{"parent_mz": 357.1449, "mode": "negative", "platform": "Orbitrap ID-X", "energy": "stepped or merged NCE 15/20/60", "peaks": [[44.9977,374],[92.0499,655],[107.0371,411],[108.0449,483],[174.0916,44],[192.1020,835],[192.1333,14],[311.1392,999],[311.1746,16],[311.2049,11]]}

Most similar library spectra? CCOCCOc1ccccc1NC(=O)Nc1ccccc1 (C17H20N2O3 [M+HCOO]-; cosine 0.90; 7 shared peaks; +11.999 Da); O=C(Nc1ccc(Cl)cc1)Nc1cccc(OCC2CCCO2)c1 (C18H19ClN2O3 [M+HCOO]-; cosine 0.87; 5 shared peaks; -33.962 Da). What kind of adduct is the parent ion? [M+HCOO]-. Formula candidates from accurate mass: C15H24ClF3O (-0.3 ppm), C18H20N2O3 (-2.2 ppm), C12H25ClN2O5 (+4.8 ppm); 18 CHNOPSFCl formulas within 5 ppm. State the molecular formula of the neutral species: C18H20N2O3. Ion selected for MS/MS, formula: C19H21N2O5-. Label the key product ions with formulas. 311.1392 C18H19N2O3-; 192.1020 C11H14NO2-; 92.0499 C6H6N-. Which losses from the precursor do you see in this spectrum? CH2O2 (formic acid from the adduct) to 311.1392. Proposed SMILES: O=C(Nc1ccccc1)Nc1ccccc1OCC1CCCO1.
